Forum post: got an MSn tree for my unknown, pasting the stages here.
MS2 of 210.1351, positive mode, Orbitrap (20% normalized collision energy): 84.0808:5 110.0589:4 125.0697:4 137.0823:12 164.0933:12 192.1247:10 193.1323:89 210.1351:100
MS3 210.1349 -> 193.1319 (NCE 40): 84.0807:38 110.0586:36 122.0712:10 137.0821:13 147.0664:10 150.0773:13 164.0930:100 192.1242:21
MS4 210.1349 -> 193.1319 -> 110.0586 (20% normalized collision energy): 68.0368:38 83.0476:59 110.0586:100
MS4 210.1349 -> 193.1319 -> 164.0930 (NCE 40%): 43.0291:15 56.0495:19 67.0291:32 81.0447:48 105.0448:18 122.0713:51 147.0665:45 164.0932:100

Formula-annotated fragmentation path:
C9H16N5O+ -(HO)-> C9H15N5+ -(C5H9N)-> C4H6N4+
C9H16N5O+ -(HO)-> C9H15N5+ -(C2H5)-> C7H10N5+
1. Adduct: [M+H]+
2. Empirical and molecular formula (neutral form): C9H15N5O
3. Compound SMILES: N=c1nc(N2CCCCC2)cc(N)n1O
4. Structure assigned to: minoxidil
